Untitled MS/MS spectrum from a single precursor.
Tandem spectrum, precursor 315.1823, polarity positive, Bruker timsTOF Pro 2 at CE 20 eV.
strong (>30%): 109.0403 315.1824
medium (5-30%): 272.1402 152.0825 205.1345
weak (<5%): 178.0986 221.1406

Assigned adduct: [M+H]+. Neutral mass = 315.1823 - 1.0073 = 314.1750 Da.
Searched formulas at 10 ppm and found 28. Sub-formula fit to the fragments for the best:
C11H28Cl2N6 -0.7 ppm, 100%
C14H23FN4O3 -1.3 ppm, 100%
C17H22N4O2 +2.4 ppm, 100%
C12H23ClN8 +5.1 ppm, 100%
C10H19FN10O +7.3 ppm, 100%
Peak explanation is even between C17H22N4O2 and C11H28Cl2N6. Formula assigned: C17H22N4O2 (+2.4 ppm, RDBE 9).
How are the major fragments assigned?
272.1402 C15H18N3O2+, loss of C2H5N
205.1345 C12H17N2O+, loss of C5H6N2O
178.0986 C9H12N3O+, loss of C8H11NO
152.0825 C7H10N3O+, loss of C10H13NO
109.0403 C5H5N2O+, loss of C12H18N2O
Spectrum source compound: c1ccc(OCCN2CCN(C(=O)c3cnn(C)c3)CC2)cc1, C17H22N4O2.
